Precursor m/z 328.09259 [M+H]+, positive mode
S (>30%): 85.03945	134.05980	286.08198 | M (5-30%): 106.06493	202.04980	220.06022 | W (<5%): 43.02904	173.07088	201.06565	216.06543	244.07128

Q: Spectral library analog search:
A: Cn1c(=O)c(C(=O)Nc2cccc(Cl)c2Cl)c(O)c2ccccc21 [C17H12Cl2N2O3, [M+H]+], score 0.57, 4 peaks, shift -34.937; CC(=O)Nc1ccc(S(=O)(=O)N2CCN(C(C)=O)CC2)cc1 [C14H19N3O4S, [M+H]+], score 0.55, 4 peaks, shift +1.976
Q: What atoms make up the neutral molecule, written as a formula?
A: C16H13N3O5
Q: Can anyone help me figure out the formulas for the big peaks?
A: 286.08198 C14H12N3O4+, 202.04980 C11H8NO3+, 85.03945 C3H5N2O+
Q: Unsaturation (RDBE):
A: 12
Q: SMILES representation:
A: CC(=O)Oc1c(C(=O)c2nnc(C)o2)c(=O)n(C)c2ccccc12
Q: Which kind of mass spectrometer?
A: Orbitrap ID-X
Q: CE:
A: NCE 15/20/60 merged
